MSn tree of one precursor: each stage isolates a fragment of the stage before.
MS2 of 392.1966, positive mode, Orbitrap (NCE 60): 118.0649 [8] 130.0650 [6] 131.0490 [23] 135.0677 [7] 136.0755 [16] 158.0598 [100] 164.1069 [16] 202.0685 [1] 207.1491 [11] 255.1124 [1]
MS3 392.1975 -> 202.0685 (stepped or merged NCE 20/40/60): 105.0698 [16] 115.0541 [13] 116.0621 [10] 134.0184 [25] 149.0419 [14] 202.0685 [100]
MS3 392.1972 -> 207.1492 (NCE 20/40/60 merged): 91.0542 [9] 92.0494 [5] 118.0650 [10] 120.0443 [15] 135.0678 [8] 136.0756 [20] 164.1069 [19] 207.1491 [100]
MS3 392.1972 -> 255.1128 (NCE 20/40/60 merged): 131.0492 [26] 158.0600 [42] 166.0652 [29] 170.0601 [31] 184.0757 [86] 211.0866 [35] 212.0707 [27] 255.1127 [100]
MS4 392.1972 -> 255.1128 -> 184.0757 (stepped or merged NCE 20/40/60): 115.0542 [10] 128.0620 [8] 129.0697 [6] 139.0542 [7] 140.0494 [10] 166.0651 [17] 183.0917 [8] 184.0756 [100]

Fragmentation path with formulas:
C23H26N3O3+ -(C11H7NO2)-> C12H19N2O+
C23H26N3O3+ -(C8H11NO)-> C15H15N2O2+ -(C3H5NO)-> C12H10NO+
{"adduct": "[M+H]+", "formula": "C23H25N3O3", "smiles": "CCOc1ccccc1N1CCN(C(=O)Cc2cc3ccccc3c(=O)[nH]2)CC1"}
